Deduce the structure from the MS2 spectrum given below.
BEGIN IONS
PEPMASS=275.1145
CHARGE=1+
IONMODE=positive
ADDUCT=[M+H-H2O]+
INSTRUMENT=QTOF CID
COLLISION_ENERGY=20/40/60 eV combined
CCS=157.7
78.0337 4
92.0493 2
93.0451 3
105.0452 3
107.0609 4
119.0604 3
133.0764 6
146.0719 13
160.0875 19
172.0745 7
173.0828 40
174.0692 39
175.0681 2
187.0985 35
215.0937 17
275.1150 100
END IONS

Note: [M+H-H2O]+ assumed; M = 275.1145 + 17.0033 = 292.1178 Da.
Tolerance 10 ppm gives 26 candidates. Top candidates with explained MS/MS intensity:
C13H16N4O4 +2.2 ppm, 71%
C11H13FN8O -6.3 ppm, 70%
C8H16F4N4O3 +6.6 ppm, 49%
The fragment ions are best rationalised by C13H16N4O4 (delta +2.2 ppm, RDBE 8).
Identify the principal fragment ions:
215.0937 C11H11N4O+, loss of C2H4O2
187.0985 C10H11N4+, loss of C3H4O3
173.0828 C9H9N4+, loss of C4H6O3
146.0719 C8H8N3+, loss of C5H7NO3
Annotation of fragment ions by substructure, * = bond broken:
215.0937 *CC(*)NC(=O)c1cnn2c(C)cc(C)nc12
146.0719 *c1cnn2c(C)cc(C)nc12
Spectrum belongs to methyl 2-({5,7-dimethylpyrazolo[1,5-a]pyrimidin-3-yl}formamido)-3-hydroxypropanoate (C13H16N4O4); structure given as COC(=O)C(CO)NC(=O)c1cnn2c(C)cc(C)nc12.
